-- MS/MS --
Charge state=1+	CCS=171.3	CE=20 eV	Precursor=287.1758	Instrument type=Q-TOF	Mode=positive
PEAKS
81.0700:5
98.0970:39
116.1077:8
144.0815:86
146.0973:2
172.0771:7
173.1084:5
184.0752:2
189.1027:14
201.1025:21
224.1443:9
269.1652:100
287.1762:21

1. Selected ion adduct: [M+H]+
2. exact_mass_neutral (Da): 286.1681
3. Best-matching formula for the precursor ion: C17H23N2O2+
4. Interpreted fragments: 269.1652 C17H21N2O+, 144.0815 C10H10N+, 98.0970 C6H12N+
5. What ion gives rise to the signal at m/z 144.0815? C10H10N+
6. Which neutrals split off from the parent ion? H2O (water) to 269.1652
7. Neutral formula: C17H22N2O2
8. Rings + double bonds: 8
9. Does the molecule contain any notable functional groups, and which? amide, alcohol, benzene ring, indole
10. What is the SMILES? Cc1ccc2c(CC(=O)NCC3CCCC3O)c[nH]c2c1
